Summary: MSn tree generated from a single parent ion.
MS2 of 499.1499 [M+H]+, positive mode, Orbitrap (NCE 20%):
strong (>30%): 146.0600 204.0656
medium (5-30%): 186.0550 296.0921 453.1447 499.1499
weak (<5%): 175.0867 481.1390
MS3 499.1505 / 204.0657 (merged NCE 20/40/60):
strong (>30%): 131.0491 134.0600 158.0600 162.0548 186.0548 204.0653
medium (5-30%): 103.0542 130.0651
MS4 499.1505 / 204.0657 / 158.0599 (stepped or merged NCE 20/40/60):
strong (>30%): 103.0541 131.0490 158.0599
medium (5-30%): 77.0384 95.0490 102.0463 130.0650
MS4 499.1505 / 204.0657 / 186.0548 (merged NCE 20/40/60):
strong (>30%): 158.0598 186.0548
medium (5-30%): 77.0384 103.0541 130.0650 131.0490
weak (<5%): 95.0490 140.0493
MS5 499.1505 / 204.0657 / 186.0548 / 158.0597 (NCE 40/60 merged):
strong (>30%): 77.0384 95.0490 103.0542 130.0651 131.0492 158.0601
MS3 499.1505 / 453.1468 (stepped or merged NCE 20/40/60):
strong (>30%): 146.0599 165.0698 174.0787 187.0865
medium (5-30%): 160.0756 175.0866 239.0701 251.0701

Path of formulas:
C28H23N2O7+, minus C17H13NO4 gives C11H10NO3+, minus CH2O2 gives C10H8NO+
C28H23N2O7+, minus C17H13NO4 gives C11H10NO3+, minus H2O gives C11H8NO2+, minus CO gives C10H8NO+
C28H23N2O7+, minus CH2O2 gives C27H21N2O5+
FORMULA	C28H22N2O7
SMILES	O=C(COc1ccc2c(-c3ccccc3)cc(=O)oc2c1)NC(Cc1c[nH]c2ccc(O)cc12)C(=O)O
NAME	EiM07-29406
